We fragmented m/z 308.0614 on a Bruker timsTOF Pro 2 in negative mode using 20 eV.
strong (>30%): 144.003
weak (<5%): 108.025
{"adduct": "[M-H]-", "formula": "C14H13ClFN3O2", "fragments": "144.003 C6H4ClFN-", "rdbe": "9", "groups": "methoxy, urea, benzene ring, pyridine, aryl fluoride, aryl chloride", "name": "1-(2-chloro-4-fluorophenyl)-3-[(6-methoxypyridin-3-yl)methyl]urea", "smiles": "COc1ccc(CNC(=O)Nc2ccc(F)cc2Cl)cn1"}
